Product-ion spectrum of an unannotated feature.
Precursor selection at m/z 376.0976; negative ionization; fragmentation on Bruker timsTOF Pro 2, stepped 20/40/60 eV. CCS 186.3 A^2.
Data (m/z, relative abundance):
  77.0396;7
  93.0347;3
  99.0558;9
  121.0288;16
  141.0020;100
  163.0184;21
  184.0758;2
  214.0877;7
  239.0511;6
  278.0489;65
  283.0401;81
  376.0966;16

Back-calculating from [M-H]-, 376.0976 + 1.0073 yields a neutral mass of 377.1049 Da.
Entry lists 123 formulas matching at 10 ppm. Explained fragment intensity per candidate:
C17H19N3O5S +0.9 ppm, 100%
C10H19N9O3S2 -0.9 ppm, 100%
C16H17FN5O3P -1.1 ppm, 100%
C12H17ClF5N5O +1.8 ppm, 100%
C14H20FN3O6S -2.1 ppm, 100%
Both C17H19N3O5S and C10H19N9O3S2 account for the product ions equally. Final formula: C17H19N3O5S (+0.9 ppm, RDBE 10).
Explained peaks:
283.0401 C11H11N2O5S-, loss of C6H7N
278.0489 C13H12NO4S-, loss of C4H6N2O
239.0511 C10H11N2O3S-, loss of C7H7NO2
214.0877 C13H12NO2-, loss of C4H6N2O3S
163.0184 C4H7N2O3S-, loss of C13H11NO2
141.0020 C6H5O2S-, loss of C11H13N3O3
121.0288 C7H5O2-, loss of C10H13N3O3S
99.0558 C4H7N2O-, loss of C13H11NO4S
77.0396 C6H5-, loss of C11H13N3O5S
Thus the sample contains 4-[3-(3-ethynylmorpholine-4-carbonyl)benzenesulfonyl]piperazin-2-one (C17H19N3O5S), drawn as C#CC1COCCN1C(=O)c1cccc(S(=O)(=O)N2CCNC(=O)C2)c1.
